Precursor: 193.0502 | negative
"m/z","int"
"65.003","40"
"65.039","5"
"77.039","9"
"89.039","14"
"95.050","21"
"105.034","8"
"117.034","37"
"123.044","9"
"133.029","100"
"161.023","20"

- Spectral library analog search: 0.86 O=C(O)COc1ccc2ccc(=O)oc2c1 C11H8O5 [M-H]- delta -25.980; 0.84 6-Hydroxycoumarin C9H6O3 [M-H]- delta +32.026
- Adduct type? [M-H]-
- Formula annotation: C10H10O4
- Annotate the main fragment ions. 161.023 C9H5O3-, 133.029 C8H5O2-, 117.034 C8H5O-, 105.034 C7H5O-, 95.050 C6H7O-, 89.039 C7H5-, 77.039 C6H5-, 65.003 C4HO-
- Propose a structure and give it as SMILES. COC(=O)C=Cc1cc(O)ccc1O
- Exam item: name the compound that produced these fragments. Methyl 2,5-dihydroxycinnamate
- MS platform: Orbitrap ID-X
- CE: NCE 60%
